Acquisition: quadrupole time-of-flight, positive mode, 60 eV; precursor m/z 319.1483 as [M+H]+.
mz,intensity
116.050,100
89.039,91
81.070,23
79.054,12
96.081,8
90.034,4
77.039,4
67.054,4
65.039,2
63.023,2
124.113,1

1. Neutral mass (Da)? 318.1402
2. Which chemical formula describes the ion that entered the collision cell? C17H23N2O2S+
3. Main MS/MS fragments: 116.050 C8H6N+; 96.081 C6H10N+; 89.039 C7H5+; 81.070 C6H9+; 79.054 C6H7+
4. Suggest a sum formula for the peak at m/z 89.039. C7H5+
5. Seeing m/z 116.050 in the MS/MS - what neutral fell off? C9H17NO2S
6. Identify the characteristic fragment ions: 77.039 = phenyl
7. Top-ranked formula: C17H22N2O2S
8. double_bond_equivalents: 8
9. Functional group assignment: nitrile; sulfonamide; benzene ring; pyrrolidine
10. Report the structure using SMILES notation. N#Cc1ccc(C)c(S(=O)(=O)N2C(C)CC3CCCCC32)c1
